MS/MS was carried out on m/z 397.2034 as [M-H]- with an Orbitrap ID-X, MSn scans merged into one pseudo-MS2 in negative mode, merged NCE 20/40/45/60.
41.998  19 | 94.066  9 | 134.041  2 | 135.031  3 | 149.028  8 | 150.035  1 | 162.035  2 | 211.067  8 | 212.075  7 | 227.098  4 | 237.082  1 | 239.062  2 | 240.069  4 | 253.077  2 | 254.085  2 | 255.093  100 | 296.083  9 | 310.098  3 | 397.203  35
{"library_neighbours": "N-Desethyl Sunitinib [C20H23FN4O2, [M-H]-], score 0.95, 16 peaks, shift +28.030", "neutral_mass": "398.2118", "candidate_formulas": "C21H31FO6 (+0.5 ppm), C22H27FN4O2 (-2.8 ppm), C19H36F2O2S2 (-4.5 ppm); 37 CHNOPSFCl formulas within 5 ppm", "formula": "C22H27FN4O2", "fragments": "227.098 C14H12FN2-, 212.075 C13H9FN2-, 211.067 C13H8FN2-, 94.066 C6H8N-, 41.998 CNO-", "diagnostic_ions": "41.998 = cyanate", "class": "Indoles and derivatives / Indolines", "name": "Sunitinib", "smiles": "CCN(CC)CCNC(=O)c1c(C)[nH]c(C=C2C(=O)Nc3ccc(F)cc32)c1C"}
